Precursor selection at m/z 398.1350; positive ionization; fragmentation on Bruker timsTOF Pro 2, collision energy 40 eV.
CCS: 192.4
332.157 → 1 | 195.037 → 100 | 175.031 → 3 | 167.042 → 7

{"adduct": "[M+H]+", "candidate_formulas": "C11H21F2N9OS2 (-0.3 ppm), C18H21F2N3O3S (+1.4 ppm), C12H26ClF2N3O5S (+6.9 ppm); 142 CHNOPSFCl formulas within 10 ppm", "formula": "C18H21F2N3O3S", "smiles": "O=C(c1ccc2[nH]c(C(F)F)nc2c1)N1CCS(=O)(=O)C2(CCCCC2)C1"}
